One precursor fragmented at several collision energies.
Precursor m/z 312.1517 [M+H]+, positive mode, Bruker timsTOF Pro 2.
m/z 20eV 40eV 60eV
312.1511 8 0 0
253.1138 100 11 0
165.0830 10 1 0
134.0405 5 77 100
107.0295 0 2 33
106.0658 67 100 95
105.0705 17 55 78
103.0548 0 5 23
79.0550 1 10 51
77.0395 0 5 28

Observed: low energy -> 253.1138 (C16H14FN2+) base peak; high energy -> 134.0405 (C8H5FN+) base peak.
FRAGMENTS: 253.1138 C16H14FN2+; 165.0830 C9H10FN2+; 134.0405 C8H5FN+; 107.0295 C7H4F+
FORMULA: C18H18FN3O
SMILES: C(#N)c1cc(CN(C)C(CC(N)=O)c2ccccc2)ccc1F
